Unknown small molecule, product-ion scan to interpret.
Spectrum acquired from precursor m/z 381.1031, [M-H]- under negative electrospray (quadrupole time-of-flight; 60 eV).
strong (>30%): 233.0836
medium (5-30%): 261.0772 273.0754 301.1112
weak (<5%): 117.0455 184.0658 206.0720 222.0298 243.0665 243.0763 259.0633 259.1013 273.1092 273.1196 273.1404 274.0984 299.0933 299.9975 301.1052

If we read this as [M-H]-, the neutral should be 381.1031 + 1.0073 = 382.1104 Da.
Only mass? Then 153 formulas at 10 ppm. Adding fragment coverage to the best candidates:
C19H18N4O3S +1.1 ppm, 99%
C18H20ClFN2O4 +2.1 ppm, 98%
C17H20FN2O5P +2.6 ppm, 99%
Result: C19H18N4O3S (+1.1 ppm, RDBE 13). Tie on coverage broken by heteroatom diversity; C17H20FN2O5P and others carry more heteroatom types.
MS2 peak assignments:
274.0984 C17H12N3O-, loss of C2H5NO2S
261.0772 C15H9N4O-, loss of C4H8O2S
259.0633 C15H7N4O-, loss of C4H10O2S
233.0836 C14H9N4-, loss of C5H8O3S
117.0455 C7H5N2-, loss of C12H12N2O3S
Fragment-to-structure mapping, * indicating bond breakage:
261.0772 *C(=O)Nc1cccc(Nc2ncnc3ccc(*)cc23)c1
259.0633 *C(=O)Nc1cccc(Nc2ncnc3ccc(*)cc23)c1
233.0836 *Nc1cccc(Nc2ncnc3ccc(*)cc23)c1
Final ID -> CS(=O)(=O)c1ccc2ncnc(Nc3cccc(NC(=O)C4CC4)c3)c2c1 | C19H18N4O3S
